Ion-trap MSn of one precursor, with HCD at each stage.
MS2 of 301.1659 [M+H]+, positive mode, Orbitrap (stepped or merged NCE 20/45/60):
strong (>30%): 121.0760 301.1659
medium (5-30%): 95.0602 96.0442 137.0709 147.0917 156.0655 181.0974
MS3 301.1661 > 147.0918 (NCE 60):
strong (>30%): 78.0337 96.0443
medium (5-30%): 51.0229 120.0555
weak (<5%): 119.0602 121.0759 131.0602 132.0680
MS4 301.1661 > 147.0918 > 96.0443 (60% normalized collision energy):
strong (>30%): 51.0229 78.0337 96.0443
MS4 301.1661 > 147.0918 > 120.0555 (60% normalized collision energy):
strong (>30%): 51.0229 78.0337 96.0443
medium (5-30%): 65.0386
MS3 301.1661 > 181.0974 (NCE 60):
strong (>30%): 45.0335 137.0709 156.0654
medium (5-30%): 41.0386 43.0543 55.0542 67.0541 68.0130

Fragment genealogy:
C16H21N4O2+ -(C7H10N2O2)-> C9H11N2+
C16H21N4O2+ -(C7H8N2)-> C9H13N2O2+
Q: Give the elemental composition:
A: C16H20N4O2
Q: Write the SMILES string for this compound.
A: CC(C)c1cc(C(=O)N2CCN(c3ccccn3)CC2)no1
